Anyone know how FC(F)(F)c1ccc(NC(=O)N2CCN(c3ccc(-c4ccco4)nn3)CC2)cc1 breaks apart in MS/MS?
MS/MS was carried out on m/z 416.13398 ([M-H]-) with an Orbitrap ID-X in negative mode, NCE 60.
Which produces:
strong (>30%): 160.05074
medium (5-30%): 160.03773 [C7H5F3N-] 174.06620 186.06621 229.10830
weak (<5%): 76.01861 131.03687
